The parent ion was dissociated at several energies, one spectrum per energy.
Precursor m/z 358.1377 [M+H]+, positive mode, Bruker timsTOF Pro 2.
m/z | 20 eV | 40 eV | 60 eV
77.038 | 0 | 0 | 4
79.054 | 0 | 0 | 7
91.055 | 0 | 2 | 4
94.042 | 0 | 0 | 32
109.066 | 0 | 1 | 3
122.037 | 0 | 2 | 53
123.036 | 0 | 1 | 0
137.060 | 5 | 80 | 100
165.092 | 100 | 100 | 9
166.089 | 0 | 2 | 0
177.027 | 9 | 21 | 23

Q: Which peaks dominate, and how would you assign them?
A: 177.027 C6H4F3N2O+; 165.092 C10H13O2+
Q: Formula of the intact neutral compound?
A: C16H18F3N3O3
Q: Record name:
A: N-[(3-ethoxy-4-methoxyphenyl)methyl]-1-(2,2,2-trifluoroethyl)-1H-pyrazole-4-carboxamide
Q: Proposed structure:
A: CCOc1cc(CNC(=O)c2cnn(CC(F)(F)F)c2)ccc1OC
